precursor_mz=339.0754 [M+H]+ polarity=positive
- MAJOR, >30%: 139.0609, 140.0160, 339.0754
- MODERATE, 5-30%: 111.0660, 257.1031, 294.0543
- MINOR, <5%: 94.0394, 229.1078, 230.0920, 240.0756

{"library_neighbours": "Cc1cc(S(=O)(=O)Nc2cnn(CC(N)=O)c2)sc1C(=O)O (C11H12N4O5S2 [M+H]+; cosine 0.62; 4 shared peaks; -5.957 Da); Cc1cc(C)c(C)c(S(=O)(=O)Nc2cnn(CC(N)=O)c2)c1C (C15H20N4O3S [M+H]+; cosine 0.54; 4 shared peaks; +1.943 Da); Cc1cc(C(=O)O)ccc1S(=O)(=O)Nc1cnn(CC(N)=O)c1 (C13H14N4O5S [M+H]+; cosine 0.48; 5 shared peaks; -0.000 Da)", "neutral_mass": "338.0685", "candidate_formulas": "C11H22ClF2O3PS (-0.8 ppm), C16H10F4N2O2 (+0.8 ppm), C13H14N4O5S (-1.1 ppm), C10H12F2N4O7 (+2.1 ppm); 56 CHNOPSFCl formulas within 5 ppm", "formula": "C13H14N4O5S", "precursor_ion": "C13H15N4O5S+", "fragments": "294.0543 C12H12N3O4S+; 140.0160 C6H6NOS+; 139.0609 C5H7N4O+", "neutral_losses": "CH3NO (formamide (or NH3 + CO)) to 294.0543", "smiles": "O=C(O)c1ccc(S(=O)(=O)Nc2cnn(CC(N)=O)c2)cc1C", "name": "4-{[1-(carbamoylmethyl)-1H-pyrazol-4-yl]sulfamoyl}-2-methylbenzoic acid", "instrument": "Orbitrap ID-X", "collision_energy": "NCE 20"}
